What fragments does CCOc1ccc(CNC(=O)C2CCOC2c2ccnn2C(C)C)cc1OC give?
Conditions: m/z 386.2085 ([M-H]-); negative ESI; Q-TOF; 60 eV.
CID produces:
strong (>30%): 107.0613 [C6H7N2-] 135.0328 150.0562 [C8H8NO2-]
medium (5-30%): 148.0398 [C8H6NO2-]
weak (<5%): 106.0534 [C6H6N2-] 108.0439 [C6H6NO-] 133.0155 204.0681 [C11H10NO3-]
CCS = 198.8
